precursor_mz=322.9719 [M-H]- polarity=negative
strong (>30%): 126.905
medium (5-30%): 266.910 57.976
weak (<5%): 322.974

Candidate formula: C9H13IN2OS
Any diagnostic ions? 126.905 = iodide
Functional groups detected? thioether; pyrimidine
Proposed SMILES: c1(C)[nH]c(SCCCC)nc(=O)c1I
Instrument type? Orbitrap ID-X
Collision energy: 45% (normalized)
